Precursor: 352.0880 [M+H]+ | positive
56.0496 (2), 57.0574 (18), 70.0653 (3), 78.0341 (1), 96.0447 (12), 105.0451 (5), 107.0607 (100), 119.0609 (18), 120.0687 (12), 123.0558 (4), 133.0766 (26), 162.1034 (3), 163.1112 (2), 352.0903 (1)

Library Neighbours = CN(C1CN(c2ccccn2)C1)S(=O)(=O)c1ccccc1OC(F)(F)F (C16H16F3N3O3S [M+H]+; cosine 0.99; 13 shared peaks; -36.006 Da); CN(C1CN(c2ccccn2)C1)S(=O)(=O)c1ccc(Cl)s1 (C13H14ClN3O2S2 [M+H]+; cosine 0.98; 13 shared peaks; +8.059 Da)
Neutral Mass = 351.0808
Candidate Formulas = C16H18ClN3O2S (-0.3 ppm), C13H22Cl2F3NS (+1.5 ppm), C20H15FNO2P (-4.9 ppm); 55 CHNOPSFCl formulas within 5 ppm
Formula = C16H18ClN3O2S
Fragments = 133.0766 C8H9N2+; 120.0687 C7H8N2+; 119.0609 C7H7N2+; 107.0607 C6H7N2+; 57.0574 C3H7N+
Smiles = c1ccc(S(=O)(=O)N(C)C2CN(c3ccccn3)C2)c(C)c1Cl
Name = 3-chloro-N,2-dimethyl-N-[1-(pyridin-2-yl)azetidin-3-yl]benzene-1-sulfonamide
Instrument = Orbitrap ID-X
Collision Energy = NCE 45
